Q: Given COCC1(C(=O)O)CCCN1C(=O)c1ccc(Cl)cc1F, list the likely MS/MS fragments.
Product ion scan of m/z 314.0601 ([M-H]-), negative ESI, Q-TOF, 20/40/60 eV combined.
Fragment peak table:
strong (>30%): 218.038 238.044
medium (5-30%): 128.991 182.061 236.048 294.054 314.059
weak (<5%): 75.008 82.065 108.984 151.992 178.007 186.997 210.049 236.028
CCS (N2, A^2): 166.2
